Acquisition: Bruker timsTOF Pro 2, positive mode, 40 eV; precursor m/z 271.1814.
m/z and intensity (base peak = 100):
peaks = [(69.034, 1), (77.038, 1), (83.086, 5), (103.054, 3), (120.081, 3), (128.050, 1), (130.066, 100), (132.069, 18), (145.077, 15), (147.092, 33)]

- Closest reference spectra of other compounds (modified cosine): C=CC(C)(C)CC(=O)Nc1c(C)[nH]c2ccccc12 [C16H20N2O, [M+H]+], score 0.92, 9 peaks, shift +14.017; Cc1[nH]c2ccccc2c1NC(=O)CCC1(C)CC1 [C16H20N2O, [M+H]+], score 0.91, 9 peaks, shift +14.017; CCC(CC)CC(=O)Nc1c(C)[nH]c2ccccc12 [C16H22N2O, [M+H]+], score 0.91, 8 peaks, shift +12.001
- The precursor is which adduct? [M+H]+
- Which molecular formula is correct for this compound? C17H22N2O
- Write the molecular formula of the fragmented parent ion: C17H23N2O+
- Fragment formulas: 147.092 C9H11N2+; 145.077 C9H9N2+; 132.069 C8H8N2+; 130.066 C9H8N+; 83.086 C6H11+
- Exam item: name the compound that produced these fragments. 3,3-dimethyl-N-(2-methyl-1H-indol-3-yl)hex-5-enamide
- Give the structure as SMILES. C=CCC(C)(C)CC(=O)Nc1c(C)[nH]c2ccccc12
